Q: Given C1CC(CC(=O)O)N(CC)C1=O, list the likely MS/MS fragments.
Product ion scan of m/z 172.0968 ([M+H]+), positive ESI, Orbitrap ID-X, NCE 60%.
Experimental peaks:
| m/z | int | annotation |
| --- | --- | --- |
| 41.0387 | 0.15 | C3H5+ |
| 44.0132 | 0.24 | CH2NO+ |
| 53.0387 | 0.06 | C4H5+ |
| 55.0544 | 0.03 | C4H7+ |
| 56.0496 | 0.34 | C3H6N+ |
| 57.0336 | 0.02 | C3H5O+ |
| 72.0446 | 0.02 | C3H6NO+ |
| 80.0497 | 0.02 | C5H6N+ |
| 84.0446 | 1.00 | C4H6NO+ |
| 84.0810 | 0.09 | C5H10N+ |
| 98.0967 | 0.02 | C6H12N+ |
| 112.0761 | 0.35 | C6H10NO+ |
